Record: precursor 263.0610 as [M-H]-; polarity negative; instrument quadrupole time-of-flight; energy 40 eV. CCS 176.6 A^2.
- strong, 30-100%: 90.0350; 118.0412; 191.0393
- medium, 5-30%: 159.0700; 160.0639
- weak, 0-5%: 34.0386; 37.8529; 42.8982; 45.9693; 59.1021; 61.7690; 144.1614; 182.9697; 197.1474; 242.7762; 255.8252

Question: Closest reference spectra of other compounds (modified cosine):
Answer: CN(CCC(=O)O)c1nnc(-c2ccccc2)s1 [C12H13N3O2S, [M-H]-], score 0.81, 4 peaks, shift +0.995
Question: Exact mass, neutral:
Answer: 264.0681
Question: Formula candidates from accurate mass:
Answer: C11H12N4O2S (+0.7 ppm), C5H15Cl2FN6O (+5.4 ppm), C11H9FN4O3 (+9.1 ppm), C8H14Cl2N6 (+9.8 ppm); 32 CHNOPSFCl formulas within 10 ppm
Question: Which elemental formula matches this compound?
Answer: C11H12N4O2S
Question: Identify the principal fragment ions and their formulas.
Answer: 191.0393 C8H7N4S-
Question: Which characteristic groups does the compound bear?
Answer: carboxylic acid, pyridine
Question: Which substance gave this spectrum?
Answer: 3-{methyl[5-(pyridin-2-yl)-1,3,4-thiadiazol-2-yl]amino}propanoic acid
Question: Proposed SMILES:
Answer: CN(CCC(=O)O)c1nnc(-c2ccccn2)s1
